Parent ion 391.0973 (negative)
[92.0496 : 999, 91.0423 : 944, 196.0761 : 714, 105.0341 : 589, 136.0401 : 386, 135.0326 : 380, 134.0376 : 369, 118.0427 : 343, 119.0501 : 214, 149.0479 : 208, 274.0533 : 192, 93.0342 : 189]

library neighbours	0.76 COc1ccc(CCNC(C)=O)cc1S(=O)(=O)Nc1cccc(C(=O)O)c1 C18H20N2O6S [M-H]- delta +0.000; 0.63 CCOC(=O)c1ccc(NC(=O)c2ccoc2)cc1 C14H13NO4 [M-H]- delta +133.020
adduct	[M-H]-
neutral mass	392.1042
candidate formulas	C18H20N2O6S (+0.9 ppm), C10H15F2N10O3P (+2.9 ppm), C15H18F2N2O8 (+3.7 ppm), C24H15F3O2 (+5.5 ppm), C13H18F2N6O4S (-8.3 ppm); 178 CHNOPSFCl formulas within 10 ppm
formula	C18H20N2O6S
groups	carboxylic acid; amide; methoxy; aniline nitrogen; sulfonamide; benzene ring
smiles	C(=O)(O)c1ccc(NS(=O)(=O)c2cc(CCNC(C)=O)ccc2OC)cc1
instrument	Bruker timsTOF Pro 2
collision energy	60 eV
ccs	185.1
